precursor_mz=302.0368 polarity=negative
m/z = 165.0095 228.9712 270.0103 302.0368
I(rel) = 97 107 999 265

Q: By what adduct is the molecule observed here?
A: [M-H]-
Q: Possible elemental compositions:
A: C11H14ClN3O3S (-1.2 ppm), C6H15Cl2N7OS (+1.6 ppm), C8H17NO7S2 (-1.9 ppm), C11H12Cl2FN5 (-4.3 ppm); 33 CHNOPSFCl formulas within 5 ppm
Q: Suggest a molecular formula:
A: C11H14ClN3O3S
Q: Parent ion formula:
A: C11H13ClN3O3S-
Q: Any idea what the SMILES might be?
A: COC(C)CS(=O)(=O)Nc1cc(Cl)cc2cn[nH]c12
Q: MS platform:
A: Orbitrap ID-X
Q: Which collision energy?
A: 20% (normalized)
